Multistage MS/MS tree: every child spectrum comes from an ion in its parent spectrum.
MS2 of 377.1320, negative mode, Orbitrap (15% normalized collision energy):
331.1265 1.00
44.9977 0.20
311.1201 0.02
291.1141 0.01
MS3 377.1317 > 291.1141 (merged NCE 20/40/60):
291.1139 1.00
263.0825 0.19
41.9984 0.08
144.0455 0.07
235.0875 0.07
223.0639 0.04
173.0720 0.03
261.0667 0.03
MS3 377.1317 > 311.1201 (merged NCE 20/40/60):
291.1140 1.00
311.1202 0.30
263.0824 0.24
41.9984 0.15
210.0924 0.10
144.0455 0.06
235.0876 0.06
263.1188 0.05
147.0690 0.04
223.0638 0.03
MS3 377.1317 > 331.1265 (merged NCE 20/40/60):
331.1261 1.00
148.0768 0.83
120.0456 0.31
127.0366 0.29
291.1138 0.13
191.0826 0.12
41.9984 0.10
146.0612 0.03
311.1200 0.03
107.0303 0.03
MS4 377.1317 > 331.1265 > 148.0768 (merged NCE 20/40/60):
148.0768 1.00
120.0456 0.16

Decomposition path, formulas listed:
C19H19F2N2O4- -(CH4F2O2)-> C18H15N2O2-
C19H19F2N2O4- -(CH3FO2)-> C18H16FN2O2-
C19H19F2N2O4- -(CH2O2)-> C18H17F2N2O2- -(C9H7F2NO)-> C9H10NO-
Adduct	[M+HCOO]-
Formula	C18H18F2N2O2
Smiles	O=C(NCCc1cccc(F)c1F)c1cc(=O)[nH]c2c1CCCC2
